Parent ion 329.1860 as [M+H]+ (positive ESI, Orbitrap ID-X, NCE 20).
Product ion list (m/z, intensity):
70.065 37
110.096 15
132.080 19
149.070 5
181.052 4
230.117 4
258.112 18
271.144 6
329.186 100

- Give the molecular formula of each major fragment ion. 271.144 C16H19N2O2+, 258.112 C15H16NO3+, 230.117 C14H16NO2+, 181.052 C12H7NO+, 149.070 C8H9N2O+, 132.080 C9H10N+, 110.096 C7H12N+, 70.065 C4H8N+
- Interpret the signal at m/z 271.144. C16H19N2O2+
- The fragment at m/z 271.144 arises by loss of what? C3H6O
- Any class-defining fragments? 70.065 = pyrrolinium (proline/pyrrolidine immonium)
- MolecularFormula: C19H24N2O3
- double_bond_equivalents: 9
- Anyone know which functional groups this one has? imide; alcohol; tertiary amine; benzene ring
- Canonical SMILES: CN(CC(O)CN1C(=O)CC2(CCc3ccccc32)C1=O)C1CC1
- What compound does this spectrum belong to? 1'-{3-[cyclopropyl(methyl)amino]-2-hydroxypropyl}-2,3-dihydrospiro[indene-1,3'-pyrrolidine]-2',5'-dione
